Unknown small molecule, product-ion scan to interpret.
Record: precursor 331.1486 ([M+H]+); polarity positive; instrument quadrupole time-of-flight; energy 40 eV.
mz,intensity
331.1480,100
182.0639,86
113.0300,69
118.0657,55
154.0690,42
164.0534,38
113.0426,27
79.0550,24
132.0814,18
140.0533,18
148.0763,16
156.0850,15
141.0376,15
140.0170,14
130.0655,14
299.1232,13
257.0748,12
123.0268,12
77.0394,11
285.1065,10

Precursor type [M+H]+; M(neutral) = 331.1486 - 1.0073 = 330.1413 Da.
Within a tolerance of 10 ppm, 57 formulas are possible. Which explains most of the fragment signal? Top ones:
C15H23FN2O3S -0.1 ppm, 98%
C18H22N2O2S +3.4 ppm, 100%
C13H23ClN6S +6.0 ppm, 95%
The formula C18H22N2O2S best accounts for the observed fragments, at +3.4 ppm and RDBE 9.
Observed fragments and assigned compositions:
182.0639 C9H12NOS+, loss of C9H11NO
164.0534 C9H10NS+, loss of C9H13NO2
154.0690 C8H12NS+, loss of C10H11NO2
118.0657 C8H8N+, loss of C10H15NO2S
113.0300 C5H7NS+, loss of C13H16NO2
Output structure Cc1nc(CC(C)C)c(C(=O)N2CC(CO)c3ccccc32)s1, formula C18H22N2O2S.
